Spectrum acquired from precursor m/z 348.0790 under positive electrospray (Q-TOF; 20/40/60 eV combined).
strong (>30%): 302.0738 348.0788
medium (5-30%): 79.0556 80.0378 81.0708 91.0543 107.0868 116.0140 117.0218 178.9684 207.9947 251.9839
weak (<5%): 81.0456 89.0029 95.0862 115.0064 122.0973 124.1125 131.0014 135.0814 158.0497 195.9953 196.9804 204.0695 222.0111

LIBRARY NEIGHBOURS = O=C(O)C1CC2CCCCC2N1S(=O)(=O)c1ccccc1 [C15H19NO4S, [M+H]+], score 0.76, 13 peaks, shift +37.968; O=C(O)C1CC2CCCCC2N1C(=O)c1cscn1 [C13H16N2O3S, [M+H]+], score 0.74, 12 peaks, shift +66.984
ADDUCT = [M+H]+
FORMULA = C13H18ClN3O4S
SMILES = Cn1ncc(Cl)c1S(=O)(=O)N1C(C(=O)O)CC2CCCCC21
